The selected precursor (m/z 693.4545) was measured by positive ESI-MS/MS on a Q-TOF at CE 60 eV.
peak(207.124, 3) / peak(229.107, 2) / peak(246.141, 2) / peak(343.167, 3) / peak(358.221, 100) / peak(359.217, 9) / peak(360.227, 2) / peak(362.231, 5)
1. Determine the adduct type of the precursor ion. [2M+Na]+
2. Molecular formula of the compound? C17H29N5O2
3. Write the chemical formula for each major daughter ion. 358.221 C17H29N5NaO2+
4. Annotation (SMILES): CCC1(C)CN(C(=O)NC2CCCN(c3cnn(C)c3)C2)CCO1
